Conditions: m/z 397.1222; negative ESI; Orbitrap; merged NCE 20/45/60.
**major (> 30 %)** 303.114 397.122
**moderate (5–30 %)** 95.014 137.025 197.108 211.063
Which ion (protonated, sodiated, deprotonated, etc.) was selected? [M-H]-. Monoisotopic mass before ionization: 398.1300. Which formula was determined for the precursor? C21H21N2O4S-. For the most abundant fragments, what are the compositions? 197.108 C13H13N2-. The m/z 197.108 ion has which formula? C13H13N2-. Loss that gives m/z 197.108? C8H8O4S. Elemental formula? C21H22N2O4S. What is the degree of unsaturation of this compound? 12. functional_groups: methoxy, aniline nitrogen, sulfonamide, benzene ring, pyridine. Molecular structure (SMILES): COc1ccc(OC)c(S(=O)(=O)Nc2cccc(CCc3ccccn3)c2)c1. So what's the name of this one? 2,5-dimethoxy-N-[3-(2-pyridin-2-ylethyl)phenyl]benzenesulfonamide.
